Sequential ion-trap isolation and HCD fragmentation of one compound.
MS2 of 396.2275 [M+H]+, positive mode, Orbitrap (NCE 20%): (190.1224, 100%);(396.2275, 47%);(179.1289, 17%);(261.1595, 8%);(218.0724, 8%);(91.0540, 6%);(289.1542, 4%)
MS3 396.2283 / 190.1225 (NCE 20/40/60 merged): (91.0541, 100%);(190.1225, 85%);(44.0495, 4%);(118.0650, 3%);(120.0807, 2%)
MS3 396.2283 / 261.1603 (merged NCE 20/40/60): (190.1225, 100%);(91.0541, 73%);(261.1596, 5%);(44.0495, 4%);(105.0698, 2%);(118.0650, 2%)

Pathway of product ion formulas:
C23H30N3O3+, minus C11H14N2O2 gives C12H16NO+
C23H30N3O3+, minus C8H9NO gives C15H21N2O2+
Formula	C23H29N3O3
Smiles	CC(NC(=O)C(c1ccccc1)N1CCC(O)CC1)C(=O)NCc1ccccc1
